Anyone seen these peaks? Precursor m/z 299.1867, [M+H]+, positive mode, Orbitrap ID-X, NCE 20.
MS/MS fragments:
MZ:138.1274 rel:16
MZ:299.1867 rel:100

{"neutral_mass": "298.1794", "formula": "C17H22N4O", "smiles": "CN1C2CCCC1CC(NC(=O)c1n[nH]c3ccccc13)C2"}
